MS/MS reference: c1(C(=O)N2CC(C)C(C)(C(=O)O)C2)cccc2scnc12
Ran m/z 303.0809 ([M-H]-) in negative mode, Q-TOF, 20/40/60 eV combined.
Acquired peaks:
STRONG [over 30%]: 106.996 134.007 [C7H4NS-] 259.091 [C14H15N2OS-] 303.081 [C15H15N2O3S-]
